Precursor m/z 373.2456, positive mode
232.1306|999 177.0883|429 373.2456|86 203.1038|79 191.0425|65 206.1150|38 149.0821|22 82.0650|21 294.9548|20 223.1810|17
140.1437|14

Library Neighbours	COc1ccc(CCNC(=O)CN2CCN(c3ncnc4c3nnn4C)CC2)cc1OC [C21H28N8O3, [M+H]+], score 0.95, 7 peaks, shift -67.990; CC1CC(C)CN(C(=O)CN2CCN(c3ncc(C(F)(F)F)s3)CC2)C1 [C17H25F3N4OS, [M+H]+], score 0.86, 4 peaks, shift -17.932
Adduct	[M+H]+
Formula	C18H28N8O
Precursor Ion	C18H29N8O+
Fragments	232.1306 C10H14N7+, 203.1038 C9H11N6+, 177.0883 C7H9N6+
Smiles	CC1CCC(NC(=O)CN2CCN(c3ncnc4c3nnn4C)CC2)CC1
Instrument	Orbitrap ID-X
Collision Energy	30% (normalized)
